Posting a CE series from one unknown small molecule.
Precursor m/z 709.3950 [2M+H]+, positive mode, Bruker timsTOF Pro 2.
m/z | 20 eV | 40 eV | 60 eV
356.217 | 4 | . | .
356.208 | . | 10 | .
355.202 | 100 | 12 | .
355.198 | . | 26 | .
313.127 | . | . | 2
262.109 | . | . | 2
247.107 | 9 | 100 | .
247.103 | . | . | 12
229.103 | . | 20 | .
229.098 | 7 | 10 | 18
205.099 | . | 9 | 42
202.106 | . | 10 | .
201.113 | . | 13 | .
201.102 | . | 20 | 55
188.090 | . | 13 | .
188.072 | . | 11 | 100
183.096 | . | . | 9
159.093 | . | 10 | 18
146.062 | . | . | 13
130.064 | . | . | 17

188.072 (C11H10NO2+) becomes the base peak at high energy, while 355.202 (C21H27N2O3+) holds that role at low energy.
Identify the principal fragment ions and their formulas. 355.202 C21H27N2O3+; 247.107 C13H15N2O3+; 229.098 C13H13N2O2+; 205.099 C11H13N2O2+; 201.102 C12H13N2O+; 188.072 C11H10NO2+; 159.093 C10H11N2+; 130.064 C9H8N+
Which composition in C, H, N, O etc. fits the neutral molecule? C21H26N2O3
Proposed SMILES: CC(=O)NC(Cc1c[nH]c2ccccc12)C(=O)OCC1CC2CCC1C2
